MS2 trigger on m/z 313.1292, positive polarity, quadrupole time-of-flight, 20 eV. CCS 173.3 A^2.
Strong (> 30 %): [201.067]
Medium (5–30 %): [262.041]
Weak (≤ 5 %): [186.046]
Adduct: [M+H]+
Candidate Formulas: C16H16N4O3 (-1.0 ppm), C15H20O7 (+3.3 ppm), C10H21ClN4O5 (+6.0 ppm), C12H12N10O (+7.6 ppm); 41 CHNOPSFCl formulas within 10 ppm
Formula: C16H16N4O3
Fragments: 201.067 C11H9N2O2+
Smiles: [nH]1cc(C(=O)NCc2cc(C)on2)c(-c2ccc(OC)cc2)n1
Name: 3-(4-methoxyphenyl)-N-[(5-methyl-1,2-oxazol-3-yl)methyl]-1H-pyrazole-4-carboxamide
